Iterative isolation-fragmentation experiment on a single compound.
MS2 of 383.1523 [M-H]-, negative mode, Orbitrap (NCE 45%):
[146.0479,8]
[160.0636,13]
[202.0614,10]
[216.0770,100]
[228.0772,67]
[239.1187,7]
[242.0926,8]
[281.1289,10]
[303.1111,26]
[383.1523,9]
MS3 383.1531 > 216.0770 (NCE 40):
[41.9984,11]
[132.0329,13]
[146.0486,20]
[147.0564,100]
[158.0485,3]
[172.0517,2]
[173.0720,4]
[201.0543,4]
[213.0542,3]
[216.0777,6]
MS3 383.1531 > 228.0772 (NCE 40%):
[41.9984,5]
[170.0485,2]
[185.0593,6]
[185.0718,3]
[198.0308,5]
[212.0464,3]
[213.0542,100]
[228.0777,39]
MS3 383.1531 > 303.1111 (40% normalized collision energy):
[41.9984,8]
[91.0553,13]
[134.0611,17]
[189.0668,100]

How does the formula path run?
C20H20FN4O3- -(C9H10FNO)-> C11H10N3O2-
C20H20FN4O3- -(C8H10FNO)-> C12H10N3O2-
What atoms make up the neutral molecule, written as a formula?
C20H21FN4O3
What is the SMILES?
COc1cc(F)ccc1N1CCN(C(=O)c2ccc3[nH]c(=O)n(C)c3c2)CC1
